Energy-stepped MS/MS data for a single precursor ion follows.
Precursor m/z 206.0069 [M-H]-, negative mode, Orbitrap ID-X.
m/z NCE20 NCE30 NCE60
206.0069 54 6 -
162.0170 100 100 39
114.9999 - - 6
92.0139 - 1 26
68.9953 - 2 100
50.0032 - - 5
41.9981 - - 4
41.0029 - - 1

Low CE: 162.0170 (C6H3F3NO-) most intense. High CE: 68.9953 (CF3-) most intense.
1. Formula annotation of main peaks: 162.0170 C6H3F3NO-, 92.0139 C5H2NO-, 68.9953 CF3-
2. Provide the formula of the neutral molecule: C7H4F3NO3
3. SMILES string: O=C(O)c1ccc(C(F)(F)F)[nH]c1=O
